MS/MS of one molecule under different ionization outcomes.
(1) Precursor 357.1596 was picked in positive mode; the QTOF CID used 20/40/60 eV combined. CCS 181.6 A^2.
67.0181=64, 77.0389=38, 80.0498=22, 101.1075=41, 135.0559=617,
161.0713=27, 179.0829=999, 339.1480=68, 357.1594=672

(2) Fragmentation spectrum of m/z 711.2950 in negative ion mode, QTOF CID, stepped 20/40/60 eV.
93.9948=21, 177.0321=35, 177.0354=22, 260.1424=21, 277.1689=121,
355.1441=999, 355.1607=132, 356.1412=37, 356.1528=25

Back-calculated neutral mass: 356.1523 from 357.1596 as [M+H]+; 356.1511 from 711.2950 as [2M-H]-.
Candidate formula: C15H24N4O4S
What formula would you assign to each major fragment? from the [M+H]+ precursor, 339.1480 C15H23N4O3S+, 179.0829 C9H11N2O2+, 135.0559 C7H7N2O+, 101.1075 C5H13N2+, 67.0181 C4H3O+
Assigned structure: CC1Cc2c(C(=O)N3CCCN(S(C)(=O)=O)CC3)n[nH]c2C(C)O1
